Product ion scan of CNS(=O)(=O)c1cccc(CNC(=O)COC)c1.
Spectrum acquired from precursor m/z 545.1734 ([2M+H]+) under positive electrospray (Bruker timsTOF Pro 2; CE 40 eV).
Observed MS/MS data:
large (>30%):
184.0432 [C8H10NO2S+]
medium (5-30%):
91.0552 [C7H7+],155.0136,186.0376,216.0701 [C9H14NO3S+]
small (<5%):
85.0740,133.0577,150.0956,178.0844 [C10H12NO2+],213.0695 [C9H13N2O2S+]
Ion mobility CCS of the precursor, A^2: 214.2
